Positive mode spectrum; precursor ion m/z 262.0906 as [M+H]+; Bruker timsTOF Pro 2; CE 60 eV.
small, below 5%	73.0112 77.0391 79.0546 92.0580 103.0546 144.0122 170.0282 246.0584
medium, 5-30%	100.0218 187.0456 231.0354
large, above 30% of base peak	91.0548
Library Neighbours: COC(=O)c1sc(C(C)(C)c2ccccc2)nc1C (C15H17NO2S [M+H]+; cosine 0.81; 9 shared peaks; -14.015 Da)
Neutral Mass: 261.0823
Formula: C14H15NO2S
Fragments: 246.0584 C13H12NO2S+, 231.0354 C12H9NO2S+, 187.0456 C11H9NS+, 100.0218 C4H6NS+, 77.0391 C6H5+
Smiles: Cc1nc(C(C)(C)c2ccccc2)sc1C(=O)O
